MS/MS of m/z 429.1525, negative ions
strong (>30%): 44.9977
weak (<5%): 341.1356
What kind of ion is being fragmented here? [M+HCOO]-. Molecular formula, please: C18H20N6O4. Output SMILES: Cn1cc(C(=O)NCC2CCN(C(=O)c3ncoc3-c3ccon3)CC2)cn1. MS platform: Orbitrap ID-X. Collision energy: 20% (normalized).
